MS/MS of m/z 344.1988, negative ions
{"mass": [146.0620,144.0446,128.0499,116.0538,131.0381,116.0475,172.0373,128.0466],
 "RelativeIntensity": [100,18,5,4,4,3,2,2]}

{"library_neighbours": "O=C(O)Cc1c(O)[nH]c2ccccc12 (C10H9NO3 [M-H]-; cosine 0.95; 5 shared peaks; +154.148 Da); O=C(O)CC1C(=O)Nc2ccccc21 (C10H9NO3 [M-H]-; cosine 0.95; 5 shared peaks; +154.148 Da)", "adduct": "[M-H]-", "formula": "C19H27N3O3", "precursor_ion": "C19H26N3O3-", "smiles": "CC(C)C(CNC(=O)C1CC(=O)Nc2ccccc21)N1CCOCC1", "instrument": "Bruker timsTOF Pro 2", "collision_energy": "40 eV", "ccs": "182.4"}
